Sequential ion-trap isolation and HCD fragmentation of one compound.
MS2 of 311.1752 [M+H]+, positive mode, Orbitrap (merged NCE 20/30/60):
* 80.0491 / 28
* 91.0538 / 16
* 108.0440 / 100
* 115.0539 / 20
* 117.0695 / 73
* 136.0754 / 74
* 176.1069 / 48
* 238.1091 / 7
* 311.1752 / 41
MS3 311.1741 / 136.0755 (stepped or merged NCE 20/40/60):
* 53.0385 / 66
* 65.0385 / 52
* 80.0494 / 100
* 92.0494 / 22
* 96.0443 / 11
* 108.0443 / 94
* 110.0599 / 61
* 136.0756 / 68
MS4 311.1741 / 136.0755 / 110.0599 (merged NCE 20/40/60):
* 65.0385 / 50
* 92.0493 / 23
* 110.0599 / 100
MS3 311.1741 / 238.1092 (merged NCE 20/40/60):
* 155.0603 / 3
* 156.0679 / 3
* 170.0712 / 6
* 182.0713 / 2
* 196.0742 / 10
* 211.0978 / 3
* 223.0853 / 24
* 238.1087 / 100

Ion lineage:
C19H23N2O2+, minus C11H13NO gives C8H10NO+, minus C2H2 gives C6H8NO+
C19H23N2O2+, minus C4H9O gives C15H14N2O+
Anyone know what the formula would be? C19H22N2O2
Suggested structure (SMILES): CCOc1ncccc1CN(C)C(=O)C1(c2ccccc2)CC1
Name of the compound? N-[(2-ETHOXYPYRIDIN-3-YL)METHYL]-N-METHYL-1-PHENYLCYCLOPROPANE-1-CARBOXAMIDE
